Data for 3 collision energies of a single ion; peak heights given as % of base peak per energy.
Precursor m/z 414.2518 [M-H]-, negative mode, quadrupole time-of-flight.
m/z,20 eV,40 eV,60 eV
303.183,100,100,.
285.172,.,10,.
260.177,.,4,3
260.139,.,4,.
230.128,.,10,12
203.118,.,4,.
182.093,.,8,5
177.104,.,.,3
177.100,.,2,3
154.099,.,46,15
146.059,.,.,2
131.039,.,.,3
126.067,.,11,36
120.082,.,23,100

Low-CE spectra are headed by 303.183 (C16H23N4O2-); high-CE spectra are headed by 120.082 (C8H10N-).
Question: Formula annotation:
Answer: C22H33N5O3
Question: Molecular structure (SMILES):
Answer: Cc1cccc(NC(=O)CN2CCN(CC(=O)NC(=O)NC3CCCC3)CC2)c1C
